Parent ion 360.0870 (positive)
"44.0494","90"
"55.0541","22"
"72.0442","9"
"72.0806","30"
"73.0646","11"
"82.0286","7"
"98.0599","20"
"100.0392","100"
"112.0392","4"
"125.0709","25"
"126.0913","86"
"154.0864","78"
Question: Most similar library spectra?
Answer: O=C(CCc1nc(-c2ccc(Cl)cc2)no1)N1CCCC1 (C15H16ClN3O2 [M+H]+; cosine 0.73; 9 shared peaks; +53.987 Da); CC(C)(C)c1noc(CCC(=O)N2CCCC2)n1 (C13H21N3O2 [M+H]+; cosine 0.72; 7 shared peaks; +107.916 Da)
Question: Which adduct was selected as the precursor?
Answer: [M+H]+
Question: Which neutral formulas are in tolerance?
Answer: C17H9F4N5 (+0.9 ppm), C15H19Cl2N3O3 (-1.7 ppm), C7H15F5N5O4P (+4.3 ppm); 56 CHNOPSFCl formulas within 5 ppm
Question: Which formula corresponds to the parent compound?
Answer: C15H19Cl2N3O3
Question: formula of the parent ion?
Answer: C15H20Cl2N3O3+
Question: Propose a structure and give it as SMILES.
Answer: CN1CC(C(=O)NC(C)(C)COc2ncc(Cl)cc2Cl)CC1=O
Question: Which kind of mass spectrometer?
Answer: Orbitrap ID-X
Question: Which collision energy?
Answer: NCE 60%
